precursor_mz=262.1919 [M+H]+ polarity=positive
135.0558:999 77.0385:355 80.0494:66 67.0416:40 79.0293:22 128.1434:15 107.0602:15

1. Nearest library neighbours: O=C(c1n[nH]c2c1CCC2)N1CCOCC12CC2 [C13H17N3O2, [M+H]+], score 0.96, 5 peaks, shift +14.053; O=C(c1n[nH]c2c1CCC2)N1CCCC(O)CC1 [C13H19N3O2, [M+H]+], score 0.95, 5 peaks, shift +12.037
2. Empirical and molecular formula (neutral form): C15H23N3O
3. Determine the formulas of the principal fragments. 135.0558 C7H7N2O+; 80.0494 C5H6N+; 77.0385 C6H5+; 67.0416 C4H5N+
4. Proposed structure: c1(C(=O)N2CCCC(CC)CC2)n[nH]c2c1CCC2
5. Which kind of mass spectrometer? Bruker timsTOF Pro 2
6. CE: 60 eV
7. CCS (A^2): 162.1
